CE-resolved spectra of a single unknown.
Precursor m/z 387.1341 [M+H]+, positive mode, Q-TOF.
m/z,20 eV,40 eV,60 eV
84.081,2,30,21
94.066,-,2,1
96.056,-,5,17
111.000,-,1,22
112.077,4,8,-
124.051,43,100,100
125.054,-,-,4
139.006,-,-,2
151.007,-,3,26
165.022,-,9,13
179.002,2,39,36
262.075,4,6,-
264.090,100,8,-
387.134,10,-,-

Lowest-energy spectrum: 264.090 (C13H15ClN3O+) on top. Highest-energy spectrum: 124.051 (C5H6N3O+) on top.
1. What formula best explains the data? C18H19ClN6O2
2. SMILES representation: Cn1ccc(NC(=O)N2CCCC(c3nc(-c4ccc(Cl)cc4)no3)C2)n1
3. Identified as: 3-[3-(4-chlorophenyl)-1,2,4-oxadiazol-5-yl]-N-(1-methyl-1H-pyrazol-3-yl)piperidine-1-carboxamide
